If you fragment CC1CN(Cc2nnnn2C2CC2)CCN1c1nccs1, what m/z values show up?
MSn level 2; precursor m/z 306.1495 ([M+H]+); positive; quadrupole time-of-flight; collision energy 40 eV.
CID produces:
127.033(1000) = C5H7N2S+
96.081(837) = C6H10N+
141.049(744) = C6H9N2S+
196.091(506) = C9H14N3S+
139.033(210) = C6H7N2S+
167.064(190) = C8H11N2S+
94.066(178) = C6H8N+
181.068(176) = C8H11N3S+
101.017(171) = C3H5N2S+
153.049(109) = C7H9N2S+
84.081(109) = C5H10N+
100.022(78)
111.092(74) = C6H11N2+
70.065(69) = C4H8N+
165.048(63) = C8H9N2S+
79.054(62) = C6H7+
Collision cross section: 166.8
